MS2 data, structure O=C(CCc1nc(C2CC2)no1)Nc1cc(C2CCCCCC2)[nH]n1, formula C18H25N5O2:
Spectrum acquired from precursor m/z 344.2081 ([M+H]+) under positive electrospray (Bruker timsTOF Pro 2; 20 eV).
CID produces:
{344.209, 100}
{326.198, 5}
{262.156, 4}
{180.150, 48}
{165.066, 44}
{137.072, 13}
{83.061, 3}
Ion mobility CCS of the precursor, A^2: 191.6
